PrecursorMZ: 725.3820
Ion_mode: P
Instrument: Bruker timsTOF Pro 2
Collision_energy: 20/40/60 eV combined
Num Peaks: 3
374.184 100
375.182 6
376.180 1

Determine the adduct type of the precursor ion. [2M+Na]+. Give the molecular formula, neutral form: C21H25N3O2. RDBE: 11.
